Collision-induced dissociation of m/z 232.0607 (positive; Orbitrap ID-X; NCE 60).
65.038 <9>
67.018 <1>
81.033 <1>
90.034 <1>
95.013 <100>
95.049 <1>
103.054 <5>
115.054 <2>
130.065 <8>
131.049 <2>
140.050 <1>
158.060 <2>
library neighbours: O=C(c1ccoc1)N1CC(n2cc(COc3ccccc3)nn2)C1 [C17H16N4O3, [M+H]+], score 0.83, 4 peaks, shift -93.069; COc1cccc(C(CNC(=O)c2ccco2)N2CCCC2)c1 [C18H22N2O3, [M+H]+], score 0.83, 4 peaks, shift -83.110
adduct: [M+H]+
neutral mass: 231.0532
candidate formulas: C12H9NO4 (+1.2 ppm), C7H12F3NO2S (-2.9 ppm), C6H15Cl2N3O2 (-3.1 ppm); 8 CHNOPSFCl formulas within 5 ppm
formula: C12H9NO4
fragments: 95.013 C5H3O2+
smiles: O=C(O)c1cccc(NC(=O)c2ccco2)c1
name: 3-(furan-2-amido)benzoic acid
